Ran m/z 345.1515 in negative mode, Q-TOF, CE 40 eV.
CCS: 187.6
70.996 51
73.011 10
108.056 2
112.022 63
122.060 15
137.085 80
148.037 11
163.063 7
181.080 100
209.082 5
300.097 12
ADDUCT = [M-H]-
FORMULA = C16H22N6OS
SMILES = Cc1nc2c(s1)C(N(C)C(=O)Nc1cncnc1N(C)C)CCC2
